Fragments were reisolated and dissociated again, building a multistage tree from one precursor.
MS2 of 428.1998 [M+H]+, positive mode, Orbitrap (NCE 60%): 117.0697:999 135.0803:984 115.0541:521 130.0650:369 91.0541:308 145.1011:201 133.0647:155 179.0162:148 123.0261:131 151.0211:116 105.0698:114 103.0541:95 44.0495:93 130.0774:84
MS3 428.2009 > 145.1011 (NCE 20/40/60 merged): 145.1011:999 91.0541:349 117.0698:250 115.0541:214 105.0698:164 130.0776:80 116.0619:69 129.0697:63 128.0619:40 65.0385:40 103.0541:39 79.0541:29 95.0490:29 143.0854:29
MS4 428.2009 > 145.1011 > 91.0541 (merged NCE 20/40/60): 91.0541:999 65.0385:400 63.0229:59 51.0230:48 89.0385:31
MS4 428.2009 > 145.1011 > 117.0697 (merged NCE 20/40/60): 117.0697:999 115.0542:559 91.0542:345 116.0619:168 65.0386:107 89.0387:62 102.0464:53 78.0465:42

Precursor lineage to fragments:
C23H30N3O3S+ -(C12H17N3O3S)-> C11H13+ -(C4H6)-> C7H7+
C23H30N3O3S+ -(C12H17N3O3S)-> C11H13+ -(C2H4)-> C9H9+
Neutral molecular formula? C23H29N3O3S
Can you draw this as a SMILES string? c1ccc(S(=O)(=O)N(C)C)c2c1CN(C(=O)NCC1(Cc3ccccc3)CC1)CC2
